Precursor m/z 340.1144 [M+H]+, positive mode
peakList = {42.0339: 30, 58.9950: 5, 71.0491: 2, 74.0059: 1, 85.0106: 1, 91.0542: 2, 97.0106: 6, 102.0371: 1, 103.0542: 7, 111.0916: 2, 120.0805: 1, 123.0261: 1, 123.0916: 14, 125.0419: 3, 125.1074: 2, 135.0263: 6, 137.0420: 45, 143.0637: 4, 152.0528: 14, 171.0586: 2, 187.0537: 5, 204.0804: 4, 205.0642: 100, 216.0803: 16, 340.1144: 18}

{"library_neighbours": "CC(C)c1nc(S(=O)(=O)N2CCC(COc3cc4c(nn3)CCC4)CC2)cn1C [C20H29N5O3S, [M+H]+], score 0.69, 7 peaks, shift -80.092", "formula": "C15H21N3O2S2", "groups": "sulfonamide; pyrrolidine; thiophene; imidazole", "smiles": "CC(C)c1nc(S(=O)(=O)N2CCC(c3ccsc3)C2)cn1C", "instrument": "Orbitrap ID-X", "collision_energy": "45% (normalized)"}
